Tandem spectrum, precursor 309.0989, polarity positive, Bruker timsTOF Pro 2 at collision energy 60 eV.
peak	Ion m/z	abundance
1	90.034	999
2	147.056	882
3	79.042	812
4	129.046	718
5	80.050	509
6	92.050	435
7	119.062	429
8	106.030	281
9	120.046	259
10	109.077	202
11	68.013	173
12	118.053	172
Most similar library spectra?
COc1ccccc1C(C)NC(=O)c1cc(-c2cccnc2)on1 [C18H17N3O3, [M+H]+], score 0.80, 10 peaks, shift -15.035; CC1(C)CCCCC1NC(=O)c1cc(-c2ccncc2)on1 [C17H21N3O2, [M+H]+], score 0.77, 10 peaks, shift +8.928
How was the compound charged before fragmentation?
[M+H]+
Mass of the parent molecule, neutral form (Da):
308.0909
Which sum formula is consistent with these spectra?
C16H12N4O3
Major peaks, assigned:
147.056 C8H7N2O+, 129.046 C8H5N2+, 90.034 C6H4N+, 80.050 C5H6N+, 79.042 C5H5N+
Which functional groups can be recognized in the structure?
amide; benzene ring; pyridine
Connectivity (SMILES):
c1(-c2cccnc2)cc(C(=O)Nc2ccc(C(N)=O)cc2)no1
Annotated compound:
N-(4-carbamoylphenyl)-5-(pyridin-3-yl)-1,2-oxazole-3-carboxamide
